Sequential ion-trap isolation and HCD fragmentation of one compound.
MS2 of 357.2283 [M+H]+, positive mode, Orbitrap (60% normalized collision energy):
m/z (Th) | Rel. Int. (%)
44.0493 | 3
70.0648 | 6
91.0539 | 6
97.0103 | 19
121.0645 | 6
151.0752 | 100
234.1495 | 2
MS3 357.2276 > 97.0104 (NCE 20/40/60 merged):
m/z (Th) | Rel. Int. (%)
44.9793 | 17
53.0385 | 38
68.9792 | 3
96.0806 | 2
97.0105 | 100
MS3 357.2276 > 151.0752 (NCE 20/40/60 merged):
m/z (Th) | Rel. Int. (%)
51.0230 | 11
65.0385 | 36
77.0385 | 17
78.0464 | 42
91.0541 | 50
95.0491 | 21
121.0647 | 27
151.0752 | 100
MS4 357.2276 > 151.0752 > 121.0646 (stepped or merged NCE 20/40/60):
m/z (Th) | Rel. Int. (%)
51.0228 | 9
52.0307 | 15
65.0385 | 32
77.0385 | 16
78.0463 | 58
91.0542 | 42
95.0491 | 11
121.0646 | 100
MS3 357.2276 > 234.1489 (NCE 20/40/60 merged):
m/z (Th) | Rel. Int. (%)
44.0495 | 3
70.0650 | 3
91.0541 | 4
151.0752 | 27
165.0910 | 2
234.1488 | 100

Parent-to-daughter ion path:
C20H29N4O2+ -(C11H18N4)-> C9H11O2+ -(CH2O)-> C8H9O+
C20H29N4O2+ -(C6H9N3)-> C14H20NO2+
Question: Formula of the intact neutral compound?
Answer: C20H28N4O2
Question: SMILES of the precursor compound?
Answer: COc1cc(CN2CCCC(N(C)c3ncc(C)cn3)C2)cc(OC)c1
